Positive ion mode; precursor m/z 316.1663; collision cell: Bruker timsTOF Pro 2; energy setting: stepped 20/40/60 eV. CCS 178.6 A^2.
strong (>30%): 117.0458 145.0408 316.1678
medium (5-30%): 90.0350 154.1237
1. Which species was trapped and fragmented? [M+H]+
2. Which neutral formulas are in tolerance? C14H22FN3O4 (-1.3 ppm), C17H21N3O3 (+2.3 ppm), C12H27FNO5P (-6.5 ppm); 34 CHNOPSFCl formulas within 10 ppm
3. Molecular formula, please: C17H21N3O3
4. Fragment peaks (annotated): 145.0408 C8H5N2O+, 117.0458 C7H5N2+, 90.0350 C6H4N+
5. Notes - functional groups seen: amide, alcohol, pyridine, piperidine
6. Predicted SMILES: O=C(c1cc2cccnc2[nH]1)N1CC(O)CC2(CCOCC2)C1
7. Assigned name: 2-{1H-pyrrolo[2,3-b]pyridine-2-carbonyl}-9-oxa-2-azaspiro[5.5]undecan-4-ol
